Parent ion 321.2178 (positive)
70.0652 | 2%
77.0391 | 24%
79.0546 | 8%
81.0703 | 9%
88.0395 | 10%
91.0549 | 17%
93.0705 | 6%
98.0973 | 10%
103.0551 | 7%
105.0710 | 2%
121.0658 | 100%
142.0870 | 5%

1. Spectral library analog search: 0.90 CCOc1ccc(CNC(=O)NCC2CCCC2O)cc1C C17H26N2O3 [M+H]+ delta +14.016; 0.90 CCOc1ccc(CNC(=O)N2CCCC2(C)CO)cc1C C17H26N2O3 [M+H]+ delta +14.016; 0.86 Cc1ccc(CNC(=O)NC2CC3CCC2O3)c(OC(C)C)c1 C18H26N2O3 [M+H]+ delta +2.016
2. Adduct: [M+H]+
3. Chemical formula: C18H28N2O3
4. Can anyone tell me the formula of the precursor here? C18H29N2O3+
5. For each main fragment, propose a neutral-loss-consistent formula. 121.0658 C8H9O+; 103.0551 C8H7+; 98.0973 C6H12N+; 93.0705 C7H9+; 91.0549 C7H7+; 81.0703 C6H9+; 79.0546 C6H7+; 77.0391 C6H5+
6. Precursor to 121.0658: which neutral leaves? C10H20N2O2
7. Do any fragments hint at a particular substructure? 91.0549 = benzyl/tropylium, 77.0391 = phenyl
8. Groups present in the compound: alcohol, urea, benzene ring, piperidine
9. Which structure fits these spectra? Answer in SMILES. CCCOc1ccc(CNC(=O)N2CCCC(CO)C2)c(C)c1
10. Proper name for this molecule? 3-(hydroxymethyl)-N-[(2-methyl-4-propoxyphenyl)methyl]piperidine-1-carboxamide
11. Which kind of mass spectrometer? Bruker timsTOF Pro 2
12. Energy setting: 60 eV
13. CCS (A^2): 184.9
